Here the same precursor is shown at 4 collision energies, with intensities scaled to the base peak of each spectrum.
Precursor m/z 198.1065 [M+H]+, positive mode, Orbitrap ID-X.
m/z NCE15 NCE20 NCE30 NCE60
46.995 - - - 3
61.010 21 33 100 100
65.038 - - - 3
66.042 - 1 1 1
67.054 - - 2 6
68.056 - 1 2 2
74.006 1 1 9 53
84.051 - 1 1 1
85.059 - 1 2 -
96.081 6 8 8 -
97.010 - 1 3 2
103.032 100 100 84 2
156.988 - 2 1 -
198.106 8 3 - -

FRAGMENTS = 103.032 C3H7N2S+; 74.006 C2H4NS+
FORMULA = C9H15N3S
SMILES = C#CC(C)(C)N1CN=C(SC)NC1
